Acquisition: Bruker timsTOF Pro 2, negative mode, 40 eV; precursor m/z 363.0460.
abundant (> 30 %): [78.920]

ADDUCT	[M-H]-
FORMULA	C15H17BrN4O2
FRAGMENTS	78.920 Br-
GROUPS	amide; pyridine; pyrazole; aryl bromide
SMILES	c1cc(C2OCCC2CNC(=O)c2ccncc2Br)n(C)n1
